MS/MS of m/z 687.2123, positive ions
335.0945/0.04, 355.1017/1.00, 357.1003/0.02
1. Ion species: [2M+Na]+
2. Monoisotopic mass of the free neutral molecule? 332.1119
3. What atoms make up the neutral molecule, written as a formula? C13H18F2N4O2S
4. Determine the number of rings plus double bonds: 6
5. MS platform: Bruker timsTOF Pro 2
6. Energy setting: 40 eV
7. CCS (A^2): 258.4
